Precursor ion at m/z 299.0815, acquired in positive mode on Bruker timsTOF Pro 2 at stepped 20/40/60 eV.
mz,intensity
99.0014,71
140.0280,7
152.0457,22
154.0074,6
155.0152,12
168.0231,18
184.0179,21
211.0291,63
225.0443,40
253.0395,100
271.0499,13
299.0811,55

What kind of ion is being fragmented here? [M+H]+. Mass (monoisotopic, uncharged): 298.0736. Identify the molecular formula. C11H14N4O4S. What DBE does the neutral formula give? 7. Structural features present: ester; thioether; imidazole; pyrimidine. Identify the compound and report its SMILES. CCOC(=O)CSc1nc2c([nH]1)c(=O)n(C)c(=O)n2C.
